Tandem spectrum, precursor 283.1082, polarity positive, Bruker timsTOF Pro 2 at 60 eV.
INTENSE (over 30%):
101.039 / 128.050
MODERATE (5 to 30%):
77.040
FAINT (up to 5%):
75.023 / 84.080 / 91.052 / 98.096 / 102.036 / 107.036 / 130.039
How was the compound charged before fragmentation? [M+H-NH3]+
Formula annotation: C16H17N3O3
Deduced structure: c12ccccc1c(C(=O)N1CC(OC)CC1C(N)=O)ncc2
